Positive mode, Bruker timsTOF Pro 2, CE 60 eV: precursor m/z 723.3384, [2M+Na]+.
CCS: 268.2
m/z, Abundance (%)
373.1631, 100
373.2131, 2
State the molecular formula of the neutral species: C20H22N4O2
